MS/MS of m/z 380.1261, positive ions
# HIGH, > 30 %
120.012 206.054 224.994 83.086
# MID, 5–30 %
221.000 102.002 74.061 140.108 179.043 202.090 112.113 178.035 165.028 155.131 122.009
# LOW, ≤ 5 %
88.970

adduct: [M+H]+
neutral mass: 379.1177
formula: C15H20F3N3O3S
smiles: CN(C(=O)CS(=O)Cc1nc(O)cc(C(F)(F)F)n1)C1CCCCC1
instrument: Bruker timsTOF Pro 2
collision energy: 40 eV
ccs: 179.6
